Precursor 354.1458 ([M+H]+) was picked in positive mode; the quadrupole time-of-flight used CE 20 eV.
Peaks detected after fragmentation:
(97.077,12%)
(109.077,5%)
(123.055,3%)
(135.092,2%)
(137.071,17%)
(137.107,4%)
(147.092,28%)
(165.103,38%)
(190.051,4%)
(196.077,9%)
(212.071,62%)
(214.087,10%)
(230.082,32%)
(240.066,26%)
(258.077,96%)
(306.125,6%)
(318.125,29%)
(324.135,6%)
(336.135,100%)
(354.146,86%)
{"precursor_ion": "C19H20N3O4+", "fragments": "336.135 C19H18N3O3+, 318.125 C19H16N3O2+, 258.077 C14H12NO4+, 240.066 C14H10NO3+, 230.082 C13H12NO3+, 212.071 C13H10NO2+, 165.103 C9H13N2O+, 147.092 C9H11N2+", "neutral_losses": "H2O (water) to 336.135, H4O2 (two waters) to 318.125", "formula": "C19H19N3O4", "groups": "amide, benzene ring, pyrazole", "smiles": "Cc1nn(C)cc1C1OCCC1NC(=O)c1coc(=O)c2ccccc12"}
